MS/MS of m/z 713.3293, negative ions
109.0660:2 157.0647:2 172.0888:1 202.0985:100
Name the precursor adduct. [2M-H]-. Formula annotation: C19H23N3O4. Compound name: 2-cyclopentyl-2-{[2-(oxolan-2-yl)-1H-1,3-benzodiazol-5-yl]carbamoyl}acetic acid. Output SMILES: C1CCCC1C(C(=O)O)C(=O)Nc1ccc2[nH]c(C3CCCO3)nc2c1. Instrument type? Bruker timsTOF Pro 2. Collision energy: 60 eV. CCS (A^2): 267.1.
